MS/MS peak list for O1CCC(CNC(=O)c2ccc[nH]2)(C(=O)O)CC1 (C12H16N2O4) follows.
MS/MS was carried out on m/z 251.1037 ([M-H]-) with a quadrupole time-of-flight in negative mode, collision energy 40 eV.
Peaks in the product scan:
# S (over 30%)
109.0409 [C5H5N2O-] / 158.0830 [C7H12NO3-]
# M (5 to 30%)
91.0302 [C5H3N2-] / 129.0556 [C6H9O3-]
# W (up to 5%)
66.0346 [C4H4N-]
CCS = 155.0
